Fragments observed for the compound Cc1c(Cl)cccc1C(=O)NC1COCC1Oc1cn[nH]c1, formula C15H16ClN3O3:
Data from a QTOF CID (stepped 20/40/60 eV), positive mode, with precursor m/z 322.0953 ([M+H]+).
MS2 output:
strong (>30%): 125.0157 153.0108
medium (5-30%): 89.0392 322.0960
weak (<5%): 99.0004 222.0686
